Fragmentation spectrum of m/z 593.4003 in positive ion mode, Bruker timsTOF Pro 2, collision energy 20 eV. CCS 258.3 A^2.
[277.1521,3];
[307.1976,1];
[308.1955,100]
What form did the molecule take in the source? [2M+Na]+. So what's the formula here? C14H27N3O3. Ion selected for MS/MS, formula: C28H54N6NaO6+. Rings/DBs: 3. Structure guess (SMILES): CCCN(CCC(=O)NC(=O)NC)CC1CCCCO1.
